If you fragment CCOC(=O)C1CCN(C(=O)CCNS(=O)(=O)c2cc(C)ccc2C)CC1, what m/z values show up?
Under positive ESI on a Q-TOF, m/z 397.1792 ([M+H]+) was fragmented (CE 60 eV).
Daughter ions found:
Major, 30-100% at m/z 105.071 [C8H9+].
Moderate, 5-30% at m/z 77.039 [C6H5+], 79.054 [C6H7+], 84.081 [C5H10N+], 91.055 [C7H7+], 103.055 [C8H7+], 112.076 [C6H10NO+], 158.118 [C8H16NO2+].
Minor, 0-5% at m/z 82.065 [C5H8N+], 94.066 [C6H8N+], 125.043 [C7H9S+], 130.087 [C6H12NO2+], 151.022 [C8H7OS+], 169.033 [C8H9O2S+].
Ion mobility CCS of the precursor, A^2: 193.9
